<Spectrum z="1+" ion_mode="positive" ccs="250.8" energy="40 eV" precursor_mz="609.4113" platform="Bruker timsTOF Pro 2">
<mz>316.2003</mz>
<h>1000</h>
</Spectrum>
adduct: [2M+Na]+
neutral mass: 293.2103
formula: C16H27N3O2
fragments: 316.2003 C16H27N3NaO2+
